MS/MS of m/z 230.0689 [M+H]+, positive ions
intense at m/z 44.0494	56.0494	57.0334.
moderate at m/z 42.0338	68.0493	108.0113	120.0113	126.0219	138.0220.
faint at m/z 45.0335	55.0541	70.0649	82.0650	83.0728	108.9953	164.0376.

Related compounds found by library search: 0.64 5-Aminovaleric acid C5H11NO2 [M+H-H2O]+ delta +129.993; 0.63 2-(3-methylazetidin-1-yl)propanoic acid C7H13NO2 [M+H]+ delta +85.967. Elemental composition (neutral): C6H15NO6S. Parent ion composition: C6H16NO6S+. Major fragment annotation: 138.0220 C3H8NO3S+; 126.0219 C2H8NO3S+; 120.0113 C3H6NO2S+; 108.0113 C2H6NO2S+; 68.0493 C4H6N+; 57.0334 C3H5O+; 56.0494 C3H6N+; 44.0494 C2H6N+. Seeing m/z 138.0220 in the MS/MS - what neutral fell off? C3H8O3. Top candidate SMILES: O=S(=O)(O)CCNC(CO)(CO)CO. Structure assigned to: TES. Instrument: Orbitrap ID-X. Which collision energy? 60% (normalized).
